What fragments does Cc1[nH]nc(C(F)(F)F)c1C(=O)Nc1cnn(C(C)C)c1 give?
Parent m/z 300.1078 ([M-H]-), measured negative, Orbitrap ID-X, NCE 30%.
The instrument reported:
# small (0-5%)
218.0472
# medium (5-30%)
152.0260 [C6H3FN3O-]; 190.0289; 191.0367; 300.1069 [C12H13F3N5O-]
# large (30-100%)
233.0836; 260.0945 [C12H11FN5O-]; 280.1008 [C12H12F2N5O-]
